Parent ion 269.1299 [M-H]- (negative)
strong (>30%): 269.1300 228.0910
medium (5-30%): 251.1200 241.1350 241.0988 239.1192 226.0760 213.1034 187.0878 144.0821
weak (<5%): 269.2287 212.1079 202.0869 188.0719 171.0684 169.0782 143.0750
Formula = C16H18N2O2
Fragments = 241.1350 C15H17N2O-; 241.0988 C14H13N2O2-; 239.1192 C15H15N2O-; 228.0910 C13H12N2O2-; 226.0760 C13H10N2O2-; 213.1034 C13H13N2O-; 187.0878 C11H11N2O-; 144.0821 C10H10N-
Rdbe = 9
Groups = amide; benzene ring; indole
Smiles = CCc1cccc2[nH]c(C(=O)NC34COCC3C4)cc12
Instrument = Bruker timsTOF Pro 2
Collision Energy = 20 eV
Ccs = 170.9
